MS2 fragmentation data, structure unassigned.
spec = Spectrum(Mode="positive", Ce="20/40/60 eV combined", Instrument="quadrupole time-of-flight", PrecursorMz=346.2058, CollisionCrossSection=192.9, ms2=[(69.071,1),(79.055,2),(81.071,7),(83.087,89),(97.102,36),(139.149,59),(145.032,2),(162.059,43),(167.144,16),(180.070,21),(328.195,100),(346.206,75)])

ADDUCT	[M+H]+
NEUTRAL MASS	345.1974
PRECURSOR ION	C17H32NO4S+
FRAGMENTS	328.195 C17H30NO3S+; 180.070 C6H14NO3S+; 167.144 C11H19O+; 162.059 C6H12NO2S+; 139.149 C10H19+; 97.102 C7H13+; 83.087 C6H11+; 81.071 C6H9+
FORMULA	C17H31NO4S
SMILES	O=C(NCC1(O)CCS(=O)(=O)CC1)C1CCC(CCCC)CC1
